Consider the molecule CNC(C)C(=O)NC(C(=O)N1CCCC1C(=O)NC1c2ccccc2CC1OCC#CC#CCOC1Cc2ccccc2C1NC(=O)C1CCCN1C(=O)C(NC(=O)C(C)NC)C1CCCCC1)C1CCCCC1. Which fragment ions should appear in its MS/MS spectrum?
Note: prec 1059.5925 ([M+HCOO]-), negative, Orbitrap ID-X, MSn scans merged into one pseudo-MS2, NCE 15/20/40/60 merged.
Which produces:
692.379,0.07|469.280,1.00|451.270,0.57|371.175,0.11|338.207,0.47|320.197,0.58|245.129,0.22|235.144,0.13|227.118,0.38|223.144,0.07|217.134,0.09|200.108,0.05|192.139,0.05|146.061,0.04|130.066,0.18|118.066,0.09|114.056,0.24|113.072,0.19|102.056,0.08|41.998,0.04
